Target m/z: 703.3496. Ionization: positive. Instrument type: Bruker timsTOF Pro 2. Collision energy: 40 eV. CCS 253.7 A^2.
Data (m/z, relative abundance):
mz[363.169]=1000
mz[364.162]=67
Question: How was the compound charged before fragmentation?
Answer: [2M+Na]+
Question: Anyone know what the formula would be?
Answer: C20H24N2O3
